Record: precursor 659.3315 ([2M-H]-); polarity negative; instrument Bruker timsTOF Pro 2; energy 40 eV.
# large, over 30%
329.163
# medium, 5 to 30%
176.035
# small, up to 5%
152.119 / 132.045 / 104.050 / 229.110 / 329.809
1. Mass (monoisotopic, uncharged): 330.1692
2. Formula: C17H22N4O3
3. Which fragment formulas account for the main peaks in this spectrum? 329.163 C17H21N4O3-, 176.035 C9H6NO3-
4. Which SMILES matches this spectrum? Cc1c(NC(=O)NCc2cccc(C(=O)O)c2)cnn1C(C)CC
5. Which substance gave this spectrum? 3-[({[1-(butan-2-yl)-5-methyl-1H-pyrazol-4-yl]carbamoyl}amino)methyl]benzoic acid
